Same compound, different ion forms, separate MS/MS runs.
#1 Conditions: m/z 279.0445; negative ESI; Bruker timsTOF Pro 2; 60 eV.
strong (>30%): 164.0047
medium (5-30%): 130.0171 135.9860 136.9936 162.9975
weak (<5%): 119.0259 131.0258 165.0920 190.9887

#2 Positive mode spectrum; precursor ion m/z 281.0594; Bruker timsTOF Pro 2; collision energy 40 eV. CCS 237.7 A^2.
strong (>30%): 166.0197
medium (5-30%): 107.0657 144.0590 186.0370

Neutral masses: 280.0518 from 279.0445 as [M-H]-, 280.0521 from 281.0594 as [M+H]+.
{"formula": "C12H12N2O4S", "fragments": "from the [M+H]+ precursor, 166.0197 C7H6N2OS+", "smiles": "COc1ccc2nc(NC(=O)CCC(=O)O)sc2c1"}
